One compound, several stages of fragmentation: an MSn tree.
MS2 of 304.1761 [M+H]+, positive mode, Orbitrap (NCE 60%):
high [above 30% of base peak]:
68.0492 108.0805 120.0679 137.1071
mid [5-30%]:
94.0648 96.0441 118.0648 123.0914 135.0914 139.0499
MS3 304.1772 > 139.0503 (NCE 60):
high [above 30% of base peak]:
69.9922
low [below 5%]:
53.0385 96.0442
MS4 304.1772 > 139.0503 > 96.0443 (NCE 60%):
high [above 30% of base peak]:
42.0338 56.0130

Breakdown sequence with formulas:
C15H22N5O2+ -(C9H15N3)-> C6H7N2O2+ -(CHNO)-> C5H6NO+
1. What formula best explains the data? C15H21N5O2
2. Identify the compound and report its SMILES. Cc1nc(NC(=O)N(C)Cc2cnc(C(C)C)nc2)oc1C
